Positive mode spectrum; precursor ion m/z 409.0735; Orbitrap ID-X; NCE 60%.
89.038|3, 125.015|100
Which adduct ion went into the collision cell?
[M+H]+
Possible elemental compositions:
C20H18F2O3S2 (-0.8 ppm), C17H17ClN4O4S (+0.8 ppm), C14H15ClF2N4O6 (+3.4 ppm); 132 CHNOPSFCl formulas within 5 ppm
Molecular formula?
C17H17ClN4O4S
What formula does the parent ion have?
C17H18ClN4O4S+
Main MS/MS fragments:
125.015 C7H6Cl+
Is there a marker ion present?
125.015 = chlorobenzyl
Structure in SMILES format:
COC(=O)C(C)Sc1nc2c(c(=O)[nH]c(=O)n2C)n1Cc1ccccc1Cl
